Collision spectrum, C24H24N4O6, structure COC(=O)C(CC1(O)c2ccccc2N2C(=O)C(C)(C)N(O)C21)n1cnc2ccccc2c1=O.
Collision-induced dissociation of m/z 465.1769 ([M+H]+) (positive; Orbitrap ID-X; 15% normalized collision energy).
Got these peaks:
DOMINANT, >30%: [255.113 [C15H15N2O2+], 283.108 [C16H15N2O3+], 397.130 [C23H17N4O3+]]
INTERMEDIATE, 5-30%: [147.055 [C8H7N2O+], 284.116, 301.119 [C16H17N2O4+], 429.157 [C24H21N4O4+], 430.165 [C24H22N4O4+]]
MINOR, <5%: [213.102 [C13H13N2O+], 341.104 [C20H13N4O2+]]
